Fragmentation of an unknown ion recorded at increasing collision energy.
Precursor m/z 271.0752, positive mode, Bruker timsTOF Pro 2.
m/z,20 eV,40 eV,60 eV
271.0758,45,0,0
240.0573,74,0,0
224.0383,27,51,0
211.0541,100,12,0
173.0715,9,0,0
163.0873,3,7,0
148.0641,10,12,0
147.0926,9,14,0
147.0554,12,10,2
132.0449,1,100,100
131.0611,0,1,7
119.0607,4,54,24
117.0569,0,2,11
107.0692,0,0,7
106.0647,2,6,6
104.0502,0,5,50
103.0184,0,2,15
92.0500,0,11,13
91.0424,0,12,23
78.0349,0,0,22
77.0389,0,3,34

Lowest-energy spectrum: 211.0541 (C9H11N2O2S+) on top. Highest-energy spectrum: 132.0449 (C8H6NO+) on top.
Precursor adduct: [M+H]+
Which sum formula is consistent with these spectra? C11H14N2O4S
Predicted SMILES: CONC(=O)c1ccc(N2CCCS2(=O)=O)cc1
